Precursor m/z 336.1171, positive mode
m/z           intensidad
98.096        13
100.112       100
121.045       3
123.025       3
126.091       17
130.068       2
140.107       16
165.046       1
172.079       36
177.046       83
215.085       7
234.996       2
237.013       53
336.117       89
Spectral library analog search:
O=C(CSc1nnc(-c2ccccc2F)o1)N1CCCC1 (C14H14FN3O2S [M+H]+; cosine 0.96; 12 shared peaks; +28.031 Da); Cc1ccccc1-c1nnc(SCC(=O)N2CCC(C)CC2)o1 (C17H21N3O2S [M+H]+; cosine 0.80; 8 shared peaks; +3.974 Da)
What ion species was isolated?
[M+H]+
Molecular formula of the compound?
C16H18FN3O2S
What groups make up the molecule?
amide; thioether; benzene ring; piperidine; aryl fluoride
Translate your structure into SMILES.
CC1CCCCN1C(=O)CSc1nnc(-c2ccc(F)cc2)o1
Instrument:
Orbitrap ID-X
Collision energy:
NCE 20%
